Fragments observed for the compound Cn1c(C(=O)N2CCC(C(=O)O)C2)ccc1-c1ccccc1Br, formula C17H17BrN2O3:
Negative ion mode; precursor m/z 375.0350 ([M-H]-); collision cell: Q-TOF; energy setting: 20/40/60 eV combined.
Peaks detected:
TALL (over 30%): 78.9191 [Br-] / 233.9922 [C11H9BrN-] / 331.0451 [C16H16BrN2O-] / 375.0340 [C17H16BrN2O3-]
